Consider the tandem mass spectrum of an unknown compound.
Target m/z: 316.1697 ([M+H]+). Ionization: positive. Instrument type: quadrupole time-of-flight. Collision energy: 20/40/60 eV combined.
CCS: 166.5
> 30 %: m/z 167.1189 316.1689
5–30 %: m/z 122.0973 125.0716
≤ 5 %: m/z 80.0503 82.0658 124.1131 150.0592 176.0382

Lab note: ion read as [M+H]+, so M = 316.1697 - 1.0073 = 315.1624 Da.
Within 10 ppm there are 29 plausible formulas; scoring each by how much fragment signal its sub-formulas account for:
C12H19F2N7O +1.6 ppm, 100%
C9H20F3N7O2 -2.0 ppm, 98%
C14H25N3O3S +2.4 ppm, 100%
Coverage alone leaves C14H25N3O3S and C12H19F2N7O tied. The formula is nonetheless C14H25N3O3S (+2.4 ppm, RDBE 4).
Diagnostic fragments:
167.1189 C9H15N2O+, loss of C5H11NO2S
125.0716 C6H9N2O+, loss of C8H17NO2S
124.1131 C8H14N+, loss of C6H12N2O3S
122.0973 C8H12N+, loss of C6H14N2O3S
82.0658 C5H8N+, loss of C9H18N2O3S
The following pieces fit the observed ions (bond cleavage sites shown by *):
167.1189 *C(=O)NCC1CCN(C2CC2)C1
124.1131 *CC1CCN(C2CC2)C1
122.0973 *CC1CCN(C2CC2)C1
Spectrum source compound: CS(=O)(=O)C1CCN(C(=O)NCC2CCN(C3CC3)C2)C1, C14H25N3O3S.
